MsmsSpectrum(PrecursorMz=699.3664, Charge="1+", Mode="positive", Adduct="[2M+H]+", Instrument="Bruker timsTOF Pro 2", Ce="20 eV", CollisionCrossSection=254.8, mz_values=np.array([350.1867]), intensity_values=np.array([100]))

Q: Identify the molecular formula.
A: C21H23N3O2
